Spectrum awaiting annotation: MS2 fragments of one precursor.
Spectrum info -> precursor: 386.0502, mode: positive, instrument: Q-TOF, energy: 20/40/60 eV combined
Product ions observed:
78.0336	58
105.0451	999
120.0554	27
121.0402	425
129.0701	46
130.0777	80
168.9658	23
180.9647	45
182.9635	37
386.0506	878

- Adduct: [M+H]+
- Formula: C18H16BrN3O2
- Identify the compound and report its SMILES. Brc1ccc(C2(c3nc(-c4cccnc4)no3)CCOCC2)cc1
- Exam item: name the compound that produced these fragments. 3-{5-[4-(4-bromophenyl)oxan-4-yl]-1,2,4-oxadiazol-3-yl}pyridine
